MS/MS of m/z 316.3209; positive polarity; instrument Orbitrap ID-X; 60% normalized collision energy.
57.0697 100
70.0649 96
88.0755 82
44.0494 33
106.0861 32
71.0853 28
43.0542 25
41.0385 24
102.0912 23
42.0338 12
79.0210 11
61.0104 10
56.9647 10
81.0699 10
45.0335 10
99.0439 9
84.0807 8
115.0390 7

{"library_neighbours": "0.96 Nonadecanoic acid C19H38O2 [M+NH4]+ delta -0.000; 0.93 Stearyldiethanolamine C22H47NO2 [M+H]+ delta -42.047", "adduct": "[M+NH4]+", "formula": "C19H38O2", "diagnostic_ions": "57.0697 = butyl cation", "class": "Lipids and lipid-like molecules > Fatty Acyls > Fatty acid esters", "np_class": "Fatty acids > Fatty esters > Wax monoesters", "smiles": "CCCCCCCCCCCCCCCCCC(=O)OC", "name": "Methyl stearate", "reported_from": "Vaccinium vitis-idaea, Pueraria montana, among others"}
